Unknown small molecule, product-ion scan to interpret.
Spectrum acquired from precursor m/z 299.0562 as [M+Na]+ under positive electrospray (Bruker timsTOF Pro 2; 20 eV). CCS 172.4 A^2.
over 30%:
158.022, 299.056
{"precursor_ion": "C14H13ClN2NaO2+", "formula": "C14H13ClN2O2", "smiles": "Cc1ccc(C(=O)Nc2cccc(C)c2Cl)c(=O)[nH]1"}
